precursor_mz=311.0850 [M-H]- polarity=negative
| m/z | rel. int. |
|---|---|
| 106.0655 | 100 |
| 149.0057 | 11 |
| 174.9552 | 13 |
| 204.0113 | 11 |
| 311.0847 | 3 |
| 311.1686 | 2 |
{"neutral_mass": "312.0932", "formula": "C17H16N2O2S", "groups": "urea, benzene ring, furan, thiophene", "smiles": "c1cccc(NC(=O)NCc2cc(-c3ccoc3)cs2)c1C", "instrument": "Orbitrap ID-X", "collision_energy": "NCE 20"}
